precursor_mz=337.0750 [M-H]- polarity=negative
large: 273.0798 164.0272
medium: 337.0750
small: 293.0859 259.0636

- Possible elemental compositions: C17H11FN4O3 (+2.2 ppm), C16H16ClFN2O3 (-3.2 ppm), C16H19ClN2O2S (-9.8 ppm); 101 CHNOPSFCl formulas within 10 ppm
- Elemental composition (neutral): C16H16ClFN2O3
- SMILES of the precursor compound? Cn1c(C(=O)N2CCC(CF)(C(=O)O)C2)c(Cl)c2ccccc21
- Instrument: Bruker timsTOF Pro 2
- Energy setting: 20 eV
- CCS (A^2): 175.9
